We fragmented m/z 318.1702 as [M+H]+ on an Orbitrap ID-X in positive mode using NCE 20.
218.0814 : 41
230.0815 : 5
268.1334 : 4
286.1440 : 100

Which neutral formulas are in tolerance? C10H25ClFN5O3 (-0.2 ppm), C18H23NO4 (+0.7 ppm), C11H20F5N5 (-3.0 ppm), C13H23F4NO3 (+4.8 ppm); 14 CHNOPSFCl formulas within 5 ppm. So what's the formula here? C18H23NO4. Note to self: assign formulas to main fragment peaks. 286.1440 C17H20NO3+, 230.0815 C13H12NO3+, 218.0814 C12H12NO3+. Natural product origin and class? Alkaloids > Anthranilic acid alkaloids > Quinoline alkaloids. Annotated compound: Haplophyllidine. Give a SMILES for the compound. COc1c2c(nc3occc13)C(CC=C(C)C)(OC)C(O)CC2. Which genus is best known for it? Haplophyllum.
